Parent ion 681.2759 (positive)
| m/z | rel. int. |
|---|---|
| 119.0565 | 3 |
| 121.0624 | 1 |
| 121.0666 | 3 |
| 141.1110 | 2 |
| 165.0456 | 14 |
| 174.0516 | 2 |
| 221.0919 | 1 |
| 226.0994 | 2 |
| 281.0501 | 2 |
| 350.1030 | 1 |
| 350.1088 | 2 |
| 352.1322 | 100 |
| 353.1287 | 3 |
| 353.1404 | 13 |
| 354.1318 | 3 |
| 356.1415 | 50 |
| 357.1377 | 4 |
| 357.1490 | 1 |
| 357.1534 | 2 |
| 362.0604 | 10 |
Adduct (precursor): [2M+Na]+
Neutral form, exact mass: 329.1427
Top-ranked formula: C19H20FNO3
Parent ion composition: C38H40F2N2NaO6+
Rings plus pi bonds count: 10
Proposed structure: c1ccc(OC)c(C(=O)NC2(c3ccc(F)cc3)CCOCC2)c1
Which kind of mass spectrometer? Bruker timsTOF Pro 2
Energy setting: 60 eV
CCS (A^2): 251.5
